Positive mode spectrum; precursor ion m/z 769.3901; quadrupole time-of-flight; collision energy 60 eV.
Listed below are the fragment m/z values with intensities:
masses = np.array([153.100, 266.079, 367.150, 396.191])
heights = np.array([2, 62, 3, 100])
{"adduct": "[2M+Na]+", "neutral_mass": "373.2002", "formula": "C20H27N3O4", "rdbe": "9", "smiles": "CCOc1cc2c(c3[nH]c(C(=O)NCC(=O)NC(C)(C)C)cc13)OC(C)C2", "name": "N-tert-butyl-2-({5-ethoxy-2-methyl-2H,3H,8H-furo[3,2-g]indol-7-yl}formamido)acetamide"}
